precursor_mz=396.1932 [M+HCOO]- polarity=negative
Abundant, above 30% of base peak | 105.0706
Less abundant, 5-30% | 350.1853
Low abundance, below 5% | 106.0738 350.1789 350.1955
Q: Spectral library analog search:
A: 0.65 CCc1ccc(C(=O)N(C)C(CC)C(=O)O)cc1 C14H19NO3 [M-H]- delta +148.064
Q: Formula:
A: C21H25N3O2
Q: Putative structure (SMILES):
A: CCN1C(=O)CC(CNC(=O)Cc2ccccc2C)C1c1cccnc1
Q: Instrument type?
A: Bruker timsTOF Pro 2
Q: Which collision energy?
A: 40 eV
Q: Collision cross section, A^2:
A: 194.2
